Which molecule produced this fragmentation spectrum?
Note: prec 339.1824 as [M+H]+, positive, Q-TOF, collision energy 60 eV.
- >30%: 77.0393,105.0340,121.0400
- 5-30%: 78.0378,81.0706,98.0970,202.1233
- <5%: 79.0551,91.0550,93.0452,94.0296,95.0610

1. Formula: C19H22N4O2
2. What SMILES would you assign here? O=C(NCC1CCCCN1C(=O)Nc1cccnc1)c1ccccc1
3. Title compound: 2-[(phenylformamido)methyl]-N-(pyridin-3-yl)piperidine-1-carboxamide
